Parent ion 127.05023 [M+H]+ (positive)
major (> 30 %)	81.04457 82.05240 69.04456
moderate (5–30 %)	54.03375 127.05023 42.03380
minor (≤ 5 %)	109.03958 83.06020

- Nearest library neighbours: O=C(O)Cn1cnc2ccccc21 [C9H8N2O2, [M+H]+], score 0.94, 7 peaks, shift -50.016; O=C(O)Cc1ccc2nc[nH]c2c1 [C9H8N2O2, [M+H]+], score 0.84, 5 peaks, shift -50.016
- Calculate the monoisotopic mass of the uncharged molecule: 126.0429
- Formula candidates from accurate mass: C5H6N2O2 (+0.2 ppm)
- Based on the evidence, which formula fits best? C5H6N2O2
- Chemotaxonomic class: Organic acids and derivatives > Carboxylic acids and derivatives > Amino acids, peptides, and analogues
- Can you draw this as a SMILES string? O=C(O)Cn1ccnc1
- Exam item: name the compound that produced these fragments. 1-Imidazoleacetic acid
- Instrument: Orbitrap ID-X
- Energy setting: NCE 60%
